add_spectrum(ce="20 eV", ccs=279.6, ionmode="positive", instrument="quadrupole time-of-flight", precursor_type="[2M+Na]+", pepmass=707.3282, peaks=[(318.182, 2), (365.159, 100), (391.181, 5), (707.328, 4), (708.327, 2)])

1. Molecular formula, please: C18H22N4O3
2. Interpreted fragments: 365.159 C18H22N4NaO3+
